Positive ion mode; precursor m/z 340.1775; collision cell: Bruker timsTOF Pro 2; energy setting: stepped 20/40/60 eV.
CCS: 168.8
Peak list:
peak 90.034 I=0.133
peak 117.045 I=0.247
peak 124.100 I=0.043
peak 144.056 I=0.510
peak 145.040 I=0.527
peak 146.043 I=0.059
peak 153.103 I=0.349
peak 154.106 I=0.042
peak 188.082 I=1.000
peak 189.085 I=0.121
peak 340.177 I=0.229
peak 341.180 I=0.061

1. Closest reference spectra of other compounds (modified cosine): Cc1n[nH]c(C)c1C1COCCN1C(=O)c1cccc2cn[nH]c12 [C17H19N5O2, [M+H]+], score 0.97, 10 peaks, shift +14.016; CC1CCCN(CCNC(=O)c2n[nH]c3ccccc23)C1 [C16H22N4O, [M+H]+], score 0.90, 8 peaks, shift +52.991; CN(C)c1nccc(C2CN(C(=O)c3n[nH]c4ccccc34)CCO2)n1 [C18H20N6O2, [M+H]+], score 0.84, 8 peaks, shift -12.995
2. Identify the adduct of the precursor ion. [M+H]+
3. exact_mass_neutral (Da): 339.1695
4. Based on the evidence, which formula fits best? C18H21N5O2
5. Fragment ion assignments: 188.082 C10H10N3O+, 153.103 C8H13N2O+, 145.040 C8H5N2O+, 144.056 C8H6N3+, 117.045 C7H5N2+
6. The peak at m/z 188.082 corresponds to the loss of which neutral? C8H12N2O
7. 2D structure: Cc1nn(C)c(C)c1C1COCCN1C(=O)c1cccc2cn[nH]c12
